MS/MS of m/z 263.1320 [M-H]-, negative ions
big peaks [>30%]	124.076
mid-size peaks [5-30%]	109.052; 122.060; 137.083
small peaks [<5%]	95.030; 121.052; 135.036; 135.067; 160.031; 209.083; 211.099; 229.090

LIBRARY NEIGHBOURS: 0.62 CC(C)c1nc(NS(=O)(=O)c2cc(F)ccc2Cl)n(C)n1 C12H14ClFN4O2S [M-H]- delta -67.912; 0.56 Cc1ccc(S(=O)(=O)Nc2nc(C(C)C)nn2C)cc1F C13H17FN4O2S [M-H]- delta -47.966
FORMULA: C13H17FN4O
GROUPS: methoxy; benzene ring; aryl fluoride
SMILES: COc1ccc(F)cc1CNc1nnc(C(C)C)[nH]1
INSTRUMENT: Bruker timsTOF Pro 2
COLLISION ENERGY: 40 eV
CCS: 164.0
